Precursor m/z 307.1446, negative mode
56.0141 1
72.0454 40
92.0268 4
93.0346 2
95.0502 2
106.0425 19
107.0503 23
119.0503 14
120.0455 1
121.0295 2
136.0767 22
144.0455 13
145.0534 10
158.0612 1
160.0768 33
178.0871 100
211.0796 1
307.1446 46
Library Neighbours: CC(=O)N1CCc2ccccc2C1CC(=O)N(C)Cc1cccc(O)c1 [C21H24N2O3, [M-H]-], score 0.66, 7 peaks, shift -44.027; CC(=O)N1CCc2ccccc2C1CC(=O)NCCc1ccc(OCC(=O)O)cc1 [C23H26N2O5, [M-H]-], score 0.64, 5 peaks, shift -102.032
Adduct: [M-H]-
Candidate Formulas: C9H18F2N8O2 (-0.7 ppm), C14H21ClN6 (+0.8 ppm), C19H20N2O2 (-2.0 ppm), C12H20N8S (-4.2 ppm); 13 CHNOPSFCl formulas within 5 ppm
Formula: C19H20N2O2
Smiles: c1ccc(O)cc1CN(C)C(=O)CCc1c[nH]c2ccccc12
Instrument: Orbitrap ID-X, MSn scans merged into one pseudo-MS2
Collision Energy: merged NCE 20/30/40/45/60
